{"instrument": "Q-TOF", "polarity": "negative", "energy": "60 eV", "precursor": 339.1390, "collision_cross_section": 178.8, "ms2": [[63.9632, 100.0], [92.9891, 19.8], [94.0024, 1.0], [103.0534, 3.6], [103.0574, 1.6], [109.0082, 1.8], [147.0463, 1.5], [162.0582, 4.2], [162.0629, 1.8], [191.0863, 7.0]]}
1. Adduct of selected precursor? [M-H]-
2. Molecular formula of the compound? C16H24N2O4S
3. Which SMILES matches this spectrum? O=C(O)C(Cc1ccccc1)N(C)S(=O)(=O)N1CCCCCC1
4. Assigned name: 2-[(azepane-1-sulfonyl)(methyl)amino]-3-phenylpropanoic acid
